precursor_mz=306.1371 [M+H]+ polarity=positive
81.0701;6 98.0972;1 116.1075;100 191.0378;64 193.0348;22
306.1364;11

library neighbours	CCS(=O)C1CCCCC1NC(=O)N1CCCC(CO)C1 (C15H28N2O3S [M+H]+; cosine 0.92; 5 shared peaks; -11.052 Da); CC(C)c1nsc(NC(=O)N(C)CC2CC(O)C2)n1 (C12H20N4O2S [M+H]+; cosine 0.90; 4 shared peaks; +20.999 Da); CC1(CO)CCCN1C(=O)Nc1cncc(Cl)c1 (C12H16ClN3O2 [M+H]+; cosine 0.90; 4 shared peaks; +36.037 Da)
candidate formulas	C16H20ClN3O (+1.1 ppm), C13H21ClFN3O2 (-2.7 ppm), C8H18F3N5O4 (-4.1 ppm), C9H17ClFN9 (+6.1 ppm), C10H22ClF2N3O3 (-6.4 ppm); 32 CHNOPSFCl formulas within 10 ppm
formula	C16H20ClN3O
fragments	191.0378 C10H8ClN2+; 116.1075 C6H14NO+; 81.0701 C6H9+
name	{1-[({[3-(4-chlorophenyl)-1H-pyrazol-4-yl]methyl}amino)methyl]cyclobutyl}methanol
smiles	OCC1(CNCc2c[nH]nc2-c2ccc(Cl)cc2)CCC1
instrument	Bruker timsTOF Pro 2
collision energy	20 eV
ccs	169.9
